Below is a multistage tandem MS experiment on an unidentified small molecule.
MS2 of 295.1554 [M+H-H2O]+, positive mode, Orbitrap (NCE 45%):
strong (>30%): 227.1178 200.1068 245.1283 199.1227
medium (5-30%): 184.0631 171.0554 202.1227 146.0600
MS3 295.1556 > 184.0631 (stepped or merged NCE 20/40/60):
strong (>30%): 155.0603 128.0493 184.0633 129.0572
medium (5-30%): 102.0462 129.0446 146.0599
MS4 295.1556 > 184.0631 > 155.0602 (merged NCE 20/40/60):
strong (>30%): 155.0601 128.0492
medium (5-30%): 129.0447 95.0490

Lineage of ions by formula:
C17H19N4O+ -(C6H11N2)-> C11H8N2O+ -(CHO)-> C10H7N2+
FORMULA: C17H20N4O2
SMILES: CC(C)Cn1ccc2c(OCC(=O)Nc3ccn[nH]3)cccc21
